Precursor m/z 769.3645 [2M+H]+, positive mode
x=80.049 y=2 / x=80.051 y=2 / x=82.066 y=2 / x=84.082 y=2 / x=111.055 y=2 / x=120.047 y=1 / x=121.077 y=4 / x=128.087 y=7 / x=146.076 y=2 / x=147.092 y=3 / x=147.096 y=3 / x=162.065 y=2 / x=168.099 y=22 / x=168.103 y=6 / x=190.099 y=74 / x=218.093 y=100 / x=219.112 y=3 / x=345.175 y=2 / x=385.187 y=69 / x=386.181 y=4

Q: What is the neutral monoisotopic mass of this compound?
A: 384.1773
Q: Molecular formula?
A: C18H23F3N4O2
Q: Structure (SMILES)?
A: CC1(C)C(C(F)(F)F)CCN1C(=O)C1CCN(c2oc(C)nc2C#N)CC1
Q: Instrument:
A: Bruker timsTOF Pro 2
Q: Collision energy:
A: 60 eV
Q: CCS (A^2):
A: 275.7
